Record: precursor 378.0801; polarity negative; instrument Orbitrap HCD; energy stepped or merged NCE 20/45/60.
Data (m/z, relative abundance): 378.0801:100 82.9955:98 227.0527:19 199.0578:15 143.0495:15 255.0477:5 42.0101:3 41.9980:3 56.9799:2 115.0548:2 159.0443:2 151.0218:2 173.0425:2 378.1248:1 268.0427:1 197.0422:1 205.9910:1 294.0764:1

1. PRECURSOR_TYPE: [M-H]-
2. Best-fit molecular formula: C21H17NO4S
3. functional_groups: lactam, ketone, benzene ring, furan, thiophene
4. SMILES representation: Cc1ccc(C(O)=C2C(=O)C(=O)N(Cc3ccco3)C2c2cccs2)cc1
